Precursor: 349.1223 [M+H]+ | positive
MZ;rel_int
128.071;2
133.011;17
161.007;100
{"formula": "C17H20N2O4S", "fragments": "161.007 C9H5OS+; 133.011 C8H5S+", "rdbe": "9", "smiles": "CN(CC(=O)O)CC1CN(C(=O)c2ccc3sccc3c2)CCO1", "instrument": "Bruker timsTOF Pro 2", "collision_energy": "40 eV", "ccs": "181.0"}
